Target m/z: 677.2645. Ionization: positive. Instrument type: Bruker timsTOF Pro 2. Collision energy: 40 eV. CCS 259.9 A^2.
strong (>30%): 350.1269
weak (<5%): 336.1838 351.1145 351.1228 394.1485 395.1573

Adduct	[2M+Na]+
Neutral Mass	327.1383
Formula	C18H18FN3O2
